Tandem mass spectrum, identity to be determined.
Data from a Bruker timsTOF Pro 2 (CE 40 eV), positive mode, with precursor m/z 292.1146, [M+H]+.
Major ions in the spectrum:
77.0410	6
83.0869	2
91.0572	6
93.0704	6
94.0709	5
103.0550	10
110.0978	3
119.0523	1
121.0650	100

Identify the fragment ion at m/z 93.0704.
C7H9+
Q: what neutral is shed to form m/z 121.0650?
C5H8F3NO2
Molecular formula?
C13H16F3NO3
Structure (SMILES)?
CC(OCC(F)(F)F)C(=O)NC1CCCc2occc21
